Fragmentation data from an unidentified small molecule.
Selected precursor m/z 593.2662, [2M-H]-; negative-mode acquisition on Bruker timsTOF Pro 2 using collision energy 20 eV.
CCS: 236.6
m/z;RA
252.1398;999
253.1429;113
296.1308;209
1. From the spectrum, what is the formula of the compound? C18H19NO3
2. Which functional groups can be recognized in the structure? carboxylic acid, amide, benzene ring
3. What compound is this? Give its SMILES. Cc1ccc(C)c(CC(=O)Nc2cccc(CC(=O)O)c2)c1
